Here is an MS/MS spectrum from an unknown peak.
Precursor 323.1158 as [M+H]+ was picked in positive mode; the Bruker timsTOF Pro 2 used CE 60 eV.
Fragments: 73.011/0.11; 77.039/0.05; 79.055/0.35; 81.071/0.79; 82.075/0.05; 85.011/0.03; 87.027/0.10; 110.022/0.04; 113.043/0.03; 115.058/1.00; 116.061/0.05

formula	C12H17F3N4OS
smiles	CC1(CNC(=O)Nc2cnn(CC(F)(F)F)c2)CCCS1
